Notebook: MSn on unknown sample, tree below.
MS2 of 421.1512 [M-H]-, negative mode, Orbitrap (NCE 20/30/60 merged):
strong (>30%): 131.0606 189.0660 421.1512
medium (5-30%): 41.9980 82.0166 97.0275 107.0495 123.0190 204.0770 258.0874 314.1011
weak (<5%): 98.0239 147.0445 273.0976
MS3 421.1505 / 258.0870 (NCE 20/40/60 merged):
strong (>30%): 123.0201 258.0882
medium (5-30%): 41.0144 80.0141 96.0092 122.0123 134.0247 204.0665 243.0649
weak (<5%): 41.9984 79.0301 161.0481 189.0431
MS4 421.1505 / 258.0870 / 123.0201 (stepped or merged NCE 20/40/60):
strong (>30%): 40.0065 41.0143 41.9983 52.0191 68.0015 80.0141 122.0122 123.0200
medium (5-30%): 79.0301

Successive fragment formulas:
C22H21N4O5-, minus C9H9NO2 gives C13H12N3O3-, minus C8H9NO gives C5H3N2O2-
Question: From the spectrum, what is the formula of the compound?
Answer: C22H22N4O5
Question: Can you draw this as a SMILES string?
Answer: N1(c2ccc(OC)cc2)CC(c2nnc(NC(=O)COc3ccc(C)cc3)o2)CC1=O
Question: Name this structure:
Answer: N-{5-[1-(4-methoxyphenyl)-5-oxopyrrolidin-3-yl]-1,3,4-oxadiazol-2-yl}-2-(4-methylphenoxy)acetamide
